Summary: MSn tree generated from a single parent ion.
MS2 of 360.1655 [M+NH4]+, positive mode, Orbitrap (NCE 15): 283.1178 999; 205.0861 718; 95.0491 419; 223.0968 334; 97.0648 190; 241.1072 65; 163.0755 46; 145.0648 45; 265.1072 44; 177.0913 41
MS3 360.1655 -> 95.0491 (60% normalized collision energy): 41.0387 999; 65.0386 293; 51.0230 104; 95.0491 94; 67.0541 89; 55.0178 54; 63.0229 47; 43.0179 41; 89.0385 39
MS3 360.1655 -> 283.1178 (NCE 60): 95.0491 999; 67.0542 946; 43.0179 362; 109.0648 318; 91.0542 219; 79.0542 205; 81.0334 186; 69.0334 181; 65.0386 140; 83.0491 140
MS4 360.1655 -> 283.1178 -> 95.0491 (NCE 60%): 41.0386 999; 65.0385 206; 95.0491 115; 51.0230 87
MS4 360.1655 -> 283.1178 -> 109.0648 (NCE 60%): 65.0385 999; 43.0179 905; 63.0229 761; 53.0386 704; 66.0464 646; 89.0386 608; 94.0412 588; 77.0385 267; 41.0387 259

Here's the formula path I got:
C16H26NO8+ -(C10H19NO7)-> C6H7O+
C16H26NO8+ -(C2H7NO2)-> C14H19O6+ -(C8H12O5)-> C6H7O+
C16H26NO8+ -(C2H7NO2)-> C14H19O6+ -(C7H10O5)-> C7H9O+
Based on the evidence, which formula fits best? C16H22O8
Predicted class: Organic acids and derivatives > Carboxylic acids and derivatives > Tricarboxylic acids and derivatives
Write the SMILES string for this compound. CC(=O)OC(C)C(C=CC(O)C(O)C1CC=CC(=O)O1)OC(C)=O
